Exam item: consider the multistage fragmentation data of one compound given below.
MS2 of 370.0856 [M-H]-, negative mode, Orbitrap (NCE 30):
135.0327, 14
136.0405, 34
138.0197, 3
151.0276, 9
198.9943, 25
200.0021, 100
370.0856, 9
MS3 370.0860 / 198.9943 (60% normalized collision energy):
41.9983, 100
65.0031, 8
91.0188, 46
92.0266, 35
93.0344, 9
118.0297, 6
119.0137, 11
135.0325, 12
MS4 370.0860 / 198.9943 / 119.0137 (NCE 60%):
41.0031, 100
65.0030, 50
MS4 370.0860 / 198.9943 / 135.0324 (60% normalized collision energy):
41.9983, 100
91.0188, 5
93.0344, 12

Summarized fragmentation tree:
C18H16N3O4S-, minus C11H11N2 gives C7H5NO4S-, minus H2NO2S gives C7H3O2-
C18H16N3O4S-, minus C11H11N2 gives C7H5NO4S-, minus O2S gives C7H5NO2-
1. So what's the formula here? C18H17N3O4S
2. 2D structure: NC(=O)c1cc(S(=O)(=O)Nc2ccc3cc(C4CC4)[nH]c3c2)ccc1O
3. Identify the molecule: CD73-IN-1
